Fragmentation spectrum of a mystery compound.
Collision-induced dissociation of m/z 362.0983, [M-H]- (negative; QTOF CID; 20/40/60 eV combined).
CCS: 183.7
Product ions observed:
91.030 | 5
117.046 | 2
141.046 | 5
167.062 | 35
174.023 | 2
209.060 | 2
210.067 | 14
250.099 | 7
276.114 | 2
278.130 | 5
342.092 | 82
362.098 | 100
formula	C17H18FN3O3S
smiles	O=C(NCC1CCS(=O)(=O)C1)c1cccnc1Nc1ccccc1F
name	N-[(1,1-dioxo-1lambda6-thiolan-3-yl)methyl]-2-[(2-fluorophenyl)amino]pyridine-3-carboxamide
